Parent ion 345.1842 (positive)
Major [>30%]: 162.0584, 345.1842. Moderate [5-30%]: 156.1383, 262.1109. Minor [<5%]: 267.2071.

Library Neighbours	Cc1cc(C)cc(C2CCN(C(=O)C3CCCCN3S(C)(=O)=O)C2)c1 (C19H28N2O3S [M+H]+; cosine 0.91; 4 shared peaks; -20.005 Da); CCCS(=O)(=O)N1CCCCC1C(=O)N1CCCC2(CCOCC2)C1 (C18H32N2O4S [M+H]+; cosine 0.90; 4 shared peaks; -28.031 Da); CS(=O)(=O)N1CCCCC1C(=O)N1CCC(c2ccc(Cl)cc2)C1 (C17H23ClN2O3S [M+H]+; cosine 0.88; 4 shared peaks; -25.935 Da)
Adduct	[M+H]+
Neutral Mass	344.1770
Candidate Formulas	C16H28N2O4S (-0.2 ppm), C16H25F5O2 (-1.6 ppm), C17H21FN6O (+2.4 ppm), C17H24N6S (-4.0 ppm); 27 CHNOPSFCl formulas within 5 ppm
Formula	C16H28N2O4S
Fragments	162.0584 C6H12NO2S+, 156.1383 C9H18NO+
Smiles	CS(=O)(=O)N1CCCCC1C(=O)N1CCC(C2CCOCC2)C1
Instrument	Orbitrap ID-X
Collision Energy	NCE 15%
